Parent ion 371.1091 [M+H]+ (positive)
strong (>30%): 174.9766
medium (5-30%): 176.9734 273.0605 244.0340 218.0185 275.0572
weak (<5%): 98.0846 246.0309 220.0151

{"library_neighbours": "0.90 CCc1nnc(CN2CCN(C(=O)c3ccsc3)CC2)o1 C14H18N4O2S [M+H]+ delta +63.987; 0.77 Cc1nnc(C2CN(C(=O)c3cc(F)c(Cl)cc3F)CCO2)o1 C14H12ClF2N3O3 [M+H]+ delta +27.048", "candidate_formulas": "C16H17ClF2N4O2 (+2.7 ppm), C9H19F4N4O5P (-3.0 ppm), C14H21F3N2O2S2 (+5.9 ppm); 135 CHNOPSFCl formulas within 10 ppm", "formula": "C16H17ClF2N4O2", "groups": "amide; tertiary amine; benzene ring; piperazine; aryl fluoride; aryl chloride", "smiles": "CCc1nc(CN2CCN(C(=O)c3cc(F)c(F)cc3Cl)CC2)no1", "instrument": "Bruker timsTOF Pro 2", "collision_energy": "40 eV", "ccs": "187.9"}
